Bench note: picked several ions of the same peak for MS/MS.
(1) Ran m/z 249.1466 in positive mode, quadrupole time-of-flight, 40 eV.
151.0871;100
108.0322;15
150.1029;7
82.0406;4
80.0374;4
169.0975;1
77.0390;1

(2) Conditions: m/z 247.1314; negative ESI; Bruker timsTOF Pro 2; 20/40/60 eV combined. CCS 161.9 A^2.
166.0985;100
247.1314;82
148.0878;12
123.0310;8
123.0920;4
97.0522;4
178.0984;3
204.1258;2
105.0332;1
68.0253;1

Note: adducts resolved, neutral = 248.1393 from 249.1466 as [M+H]+; 248.1387 from 247.1314 as [M-H]-.
formula: C11H16N6O
fragments: from the [M+H]+ precursor, 151.0871 C8H11N2O+; 150.1029 C8H12N3+; 82.0406 C3H4N3+; 80.0374 C4H4N2+
smiles: CC(C)Cc1cc(C(=O)NCc2nnc[nH]2)[nH]n1
name: 3-(2-methylpropyl)-N-[(4H-1,2,4-triazol-3-yl)methyl]-1H-pyrazole-5-carboxamide
